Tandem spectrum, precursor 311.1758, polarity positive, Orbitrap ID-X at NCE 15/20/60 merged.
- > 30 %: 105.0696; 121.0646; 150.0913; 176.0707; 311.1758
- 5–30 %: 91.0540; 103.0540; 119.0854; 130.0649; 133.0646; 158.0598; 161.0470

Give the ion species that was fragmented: [M+H]+. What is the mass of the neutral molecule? 310.1681. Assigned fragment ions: 176.0707 C10H10NO2+; 158.0598 C10H8NO+; 150.0913 C9H12NO+; 121.0646 C8H9O+; 105.0696 C8H9+. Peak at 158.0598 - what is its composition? C10H8NO+. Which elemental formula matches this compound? C19H22N2O2. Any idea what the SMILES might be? Cc1cccc(CCNC(=O)N2CCc3ccc(O)cc3C2)c1.
